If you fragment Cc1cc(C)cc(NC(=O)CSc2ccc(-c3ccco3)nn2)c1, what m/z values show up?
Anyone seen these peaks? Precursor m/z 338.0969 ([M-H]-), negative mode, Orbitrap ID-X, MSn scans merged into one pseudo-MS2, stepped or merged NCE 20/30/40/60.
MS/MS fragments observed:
131.0614 8
177.0120 8
183.0434 61
191.0275 32
264.1138 9
274.0984 100
